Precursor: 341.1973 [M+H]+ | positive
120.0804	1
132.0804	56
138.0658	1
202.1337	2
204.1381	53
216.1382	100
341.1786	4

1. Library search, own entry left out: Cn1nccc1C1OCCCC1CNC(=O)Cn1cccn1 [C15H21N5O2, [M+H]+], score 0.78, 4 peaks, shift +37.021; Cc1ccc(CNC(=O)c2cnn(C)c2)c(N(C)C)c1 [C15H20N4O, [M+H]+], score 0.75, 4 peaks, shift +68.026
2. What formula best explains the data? C19H24N4O2
3. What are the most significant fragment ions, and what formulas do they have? 216.1382 C14H18NO+, 204.1381 C13H18NO+, 132.0804 C9H10N+
4. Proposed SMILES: CC(C)CC(=O)N1CCc2cc(CNC(=O)c3ccnn3C)ccc21
5. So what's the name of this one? 1-METHYL-N-{[1-(3-METHYLBUTANOYL)-2,3-DIHYDRO-1H-INDOL-5-YL]METHYL}-1H-PYRAZOLE-5-CARBOXAMIDE
6. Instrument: Orbitrap ID-X
7. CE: NCE 20
